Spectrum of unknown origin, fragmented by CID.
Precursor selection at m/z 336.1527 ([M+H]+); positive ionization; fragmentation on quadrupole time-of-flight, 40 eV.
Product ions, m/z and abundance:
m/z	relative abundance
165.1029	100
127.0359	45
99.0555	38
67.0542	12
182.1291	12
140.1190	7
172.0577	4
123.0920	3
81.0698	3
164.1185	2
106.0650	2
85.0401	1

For [M+H]+ the neutral molecule weighs 336.1527 - 1.0073 = 335.1454.
Taking C17H19F2N3O2 from the 45 candidates at 10 ppm (+2.7 ppm error, RDBE 9).
With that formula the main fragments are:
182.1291 C9H16N3O+, loss of C8H4F2O
140.1190 C7H14N3+, loss of C10H6F2O2
127.0359 C7H5F2+, loss of C10H15N3O2
99.0555 C4H7N2O+, loss of C13H13F2NO
67.0542 C5H7+, loss of C12H13F2N3O2
Structure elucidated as Cc1nnc(CC2CCC(NC(=O)Cc3cccc(F)c3F)C2)o1; its formula is C17H19F2N3O2.
